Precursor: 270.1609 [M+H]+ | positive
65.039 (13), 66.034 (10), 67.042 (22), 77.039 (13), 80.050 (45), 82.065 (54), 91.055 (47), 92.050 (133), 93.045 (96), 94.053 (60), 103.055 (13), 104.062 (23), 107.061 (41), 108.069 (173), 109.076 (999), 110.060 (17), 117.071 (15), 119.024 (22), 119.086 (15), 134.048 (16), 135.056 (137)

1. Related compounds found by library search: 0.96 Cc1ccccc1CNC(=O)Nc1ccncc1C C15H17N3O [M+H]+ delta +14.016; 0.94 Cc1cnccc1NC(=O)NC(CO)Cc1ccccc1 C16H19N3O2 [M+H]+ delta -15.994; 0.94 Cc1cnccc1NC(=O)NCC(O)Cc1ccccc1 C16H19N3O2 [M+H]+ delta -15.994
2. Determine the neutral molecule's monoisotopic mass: 269.1528
3. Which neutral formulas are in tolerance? C16H19N3O (+3.0 ppm), C10H21F2N3O3 (-5.5 ppm), C12H25ClFNO2 (-8.0 ppm), C9H16FN9 (+8.7 ppm); 12 CHNOPSFCl formulas within 10 ppm
4. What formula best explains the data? C16H19N3O
5. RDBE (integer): 9
6. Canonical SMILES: CCc1ccc(CNC(=O)Nc2ccncc2C)cc1
7. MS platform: Bruker timsTOF Pro 2
8. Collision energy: 60 eV
9. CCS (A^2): 168.1
